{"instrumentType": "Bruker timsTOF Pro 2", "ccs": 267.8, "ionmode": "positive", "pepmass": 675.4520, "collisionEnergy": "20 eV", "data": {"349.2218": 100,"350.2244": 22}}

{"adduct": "[2M+Na]+", "formula": "C16H30N4O3", "precursor_ion": "C32H60N8NaO6+", "fragments": "349.2218 C16H30N4NaO3+"}
